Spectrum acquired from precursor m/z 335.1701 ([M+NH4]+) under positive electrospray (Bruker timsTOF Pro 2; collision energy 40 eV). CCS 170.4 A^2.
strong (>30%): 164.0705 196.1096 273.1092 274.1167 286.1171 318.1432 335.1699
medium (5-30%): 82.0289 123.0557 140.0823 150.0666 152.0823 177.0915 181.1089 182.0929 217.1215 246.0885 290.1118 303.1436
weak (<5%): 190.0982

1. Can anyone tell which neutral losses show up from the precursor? H3N (ammonia from the adduct) to 318.1432
2. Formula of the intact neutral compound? C16H19N3O4
3. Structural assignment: Cc1oc(CNC(=O)c2ccn(C3CCCC3)n2)cc1C(=O)O
